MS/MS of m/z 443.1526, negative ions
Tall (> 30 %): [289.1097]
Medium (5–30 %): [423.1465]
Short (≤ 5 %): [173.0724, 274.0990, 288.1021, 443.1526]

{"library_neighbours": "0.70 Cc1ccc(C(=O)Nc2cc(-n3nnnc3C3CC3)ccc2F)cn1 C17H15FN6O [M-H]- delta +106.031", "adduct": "[M-H]-", "neutral_mass": "444.1598", "formula": "C25H21FN4O3", "fragments": "423.1465 C25H19N4O3-; 289.1097 C17H13N4O-", "groups": "amide; methoxy; benzene ring; pyrazole; aryl fluoride", "name": "N'-[(2-fluorophenyl)(5-hydroxy-3-methyl-1-phenyl-1H-pyrazol-4-yl)methylene]-3-methoxybenzohydrazide", "smiles": "COc1cccc(C(=O)NN=C(c2ccccc2F)c2c(C)[nH]n(-c3ccccc3)c2=O)c1", "instrument": "Orbitrap ID-X", "collision_energy": "NCE 30%"}
